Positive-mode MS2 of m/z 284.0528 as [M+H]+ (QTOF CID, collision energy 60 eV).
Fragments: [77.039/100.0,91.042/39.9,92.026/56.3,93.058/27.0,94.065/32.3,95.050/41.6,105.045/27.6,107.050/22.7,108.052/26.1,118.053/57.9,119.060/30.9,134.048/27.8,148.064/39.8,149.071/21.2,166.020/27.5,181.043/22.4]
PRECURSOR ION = C11H14N3O2S2+
FRAGMENTS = 107.050 C7H7O+; 95.050 C6H7O+; 94.065 C6H8N+; 93.058 C6H7N+; 91.042 C6H5N+; 77.039 C6H5+
DIAGNOSTIC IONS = 77.039 = phenyl
FORMULA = C11H13N3O2S2
GROUPS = alcohol, methoxy, aniline nitrogen, thioether, benzene ring
SMILES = COc1cccc(Nc2nnc(SCCO)s2)c1
